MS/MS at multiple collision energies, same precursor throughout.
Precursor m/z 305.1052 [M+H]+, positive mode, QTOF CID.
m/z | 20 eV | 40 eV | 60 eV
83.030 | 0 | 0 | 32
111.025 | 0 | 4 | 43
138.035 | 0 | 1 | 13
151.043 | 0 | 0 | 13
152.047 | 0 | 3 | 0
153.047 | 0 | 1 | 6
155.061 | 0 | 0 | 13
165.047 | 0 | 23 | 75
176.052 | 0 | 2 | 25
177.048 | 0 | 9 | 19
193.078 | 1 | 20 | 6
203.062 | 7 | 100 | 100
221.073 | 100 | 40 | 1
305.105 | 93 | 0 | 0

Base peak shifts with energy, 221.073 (C11H10FN2O2+) first, then 203.062 (C11H8FN2O+) at the top of the ramp.
Question: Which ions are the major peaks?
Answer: 221.073 C11H10FN2O2+; 203.062 C11H8FN2O+; 193.078 C10H10FN2O+; 177.048 C9H6FN2O+; 176.052 C10H7FNO+; 165.047 C8H6FN2O+; 138.035 C7H5FNO+
Question: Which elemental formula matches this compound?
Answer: C14H13FN4O3
Question: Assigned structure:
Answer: Cc1noc(C2CC(O)CN2c2nc3cc(F)ccc3o2)n1
